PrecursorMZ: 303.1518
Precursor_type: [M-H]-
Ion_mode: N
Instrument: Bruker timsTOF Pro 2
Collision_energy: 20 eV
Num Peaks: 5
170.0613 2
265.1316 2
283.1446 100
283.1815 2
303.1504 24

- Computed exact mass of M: 304.1587
- Formula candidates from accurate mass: C17H21FN2O2 (+1.2 ppm), C14H25ClF4 (+3.2 ppm), C17H24N2OS (-6.1 ppm); 23 CHNOPSFCl formulas within 10 ppm
- From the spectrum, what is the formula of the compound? C17H21FN2O2
- SMILES: O=C(CCc1ccc2[nH]ccc2c1)N1CCCC(F)(CO)C1
